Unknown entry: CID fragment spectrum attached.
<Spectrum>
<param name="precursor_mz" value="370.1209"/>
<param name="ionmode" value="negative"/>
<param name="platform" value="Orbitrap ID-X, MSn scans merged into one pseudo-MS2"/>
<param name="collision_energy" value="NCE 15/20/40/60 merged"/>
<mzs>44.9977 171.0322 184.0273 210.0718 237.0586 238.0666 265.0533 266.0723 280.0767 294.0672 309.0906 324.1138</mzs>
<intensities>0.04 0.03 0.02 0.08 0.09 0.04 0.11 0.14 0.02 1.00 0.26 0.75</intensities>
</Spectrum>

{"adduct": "[M+HCOO]-", "neutral_mass": "325.1227", "precursor_ion": "C19H17FN3O4-", "fragments": "324.1138 C18H15FN3O2-", "neutral_losses": "CH2O2 (formic acid from the adduct) to 324.1138", "formula": "C18H16FN3O2", "rdbe": "12", "class": "Phenol ethers / Anisoles", "groups": "methoxy, aniline nitrogen, benzene ring, pyrazole, aryl fluoride", "smiles": "c1(Nc2cccc(F)c2)n[nH]c2c1Cc1cc(OC)c(OC)cc1-2"}
